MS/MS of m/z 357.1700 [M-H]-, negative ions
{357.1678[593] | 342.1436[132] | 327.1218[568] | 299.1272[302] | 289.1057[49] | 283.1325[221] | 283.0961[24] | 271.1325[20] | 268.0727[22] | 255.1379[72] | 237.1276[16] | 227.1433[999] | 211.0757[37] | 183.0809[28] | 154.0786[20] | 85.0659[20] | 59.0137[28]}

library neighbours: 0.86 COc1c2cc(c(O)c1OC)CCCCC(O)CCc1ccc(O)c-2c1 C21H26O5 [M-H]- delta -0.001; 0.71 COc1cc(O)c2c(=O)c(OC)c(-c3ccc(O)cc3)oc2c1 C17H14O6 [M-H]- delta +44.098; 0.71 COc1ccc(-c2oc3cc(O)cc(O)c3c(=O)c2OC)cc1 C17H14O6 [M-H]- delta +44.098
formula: C21H26O5
groups: phenol; alcohol; methoxy; benzene ring
smiles: COc1c2cc(c(O)c1OC)-c1cc(ccc1O)CCC(O)CCCC2
instrument: Orbitrap ID-X, MSn scans merged into one pseudo-MS2
collision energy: merged NCE 20/40/45/60
